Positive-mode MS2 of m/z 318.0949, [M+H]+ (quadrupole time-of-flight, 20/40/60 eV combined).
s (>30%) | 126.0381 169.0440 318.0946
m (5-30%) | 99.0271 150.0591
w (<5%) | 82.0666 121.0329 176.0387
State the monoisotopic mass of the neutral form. 317.0868. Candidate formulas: C11H19Cl2F2N3O (+0.9 ppm), C12H19N3O3S2 (+2.6 ppm), C13H12FN7S (+5.5 ppm); 56 CHNOPSFCl formulas within 10 ppm. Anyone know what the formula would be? C12H19N3O3S2. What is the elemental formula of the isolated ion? C12H20N3O3S2+. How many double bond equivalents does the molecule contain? 5. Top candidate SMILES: CCc1cnc(CNC(=O)N2CCCS(=O)(=O)CC2)s1.
